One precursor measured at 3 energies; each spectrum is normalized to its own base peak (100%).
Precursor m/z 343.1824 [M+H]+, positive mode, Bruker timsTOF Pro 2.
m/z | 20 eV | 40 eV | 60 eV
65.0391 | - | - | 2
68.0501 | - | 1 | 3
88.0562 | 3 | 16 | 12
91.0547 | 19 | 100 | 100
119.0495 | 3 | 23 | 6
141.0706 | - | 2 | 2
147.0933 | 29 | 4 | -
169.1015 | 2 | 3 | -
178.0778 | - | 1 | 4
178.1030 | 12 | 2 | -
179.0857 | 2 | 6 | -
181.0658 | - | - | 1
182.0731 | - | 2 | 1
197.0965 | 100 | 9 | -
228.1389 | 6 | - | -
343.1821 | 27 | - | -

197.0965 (C14H13O+) rules the low-energy spectrum, and 91.0547 (C7H7+) rules the high-energy one.
Question: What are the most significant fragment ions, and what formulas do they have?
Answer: 197.0965 C14H13O+, 178.1030 C11H13FN+, 147.0933 C6H12FN2O+, 119.0495 C8H7O+, 91.0547 C7H7+, 88.0562 C4H7FN+
Question: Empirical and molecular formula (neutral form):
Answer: C20H23FN2O2
Question: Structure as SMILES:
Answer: c1ccc(CN(C)C(=O)C2CC(F)CN2)c(OCc2ccccc2)c1
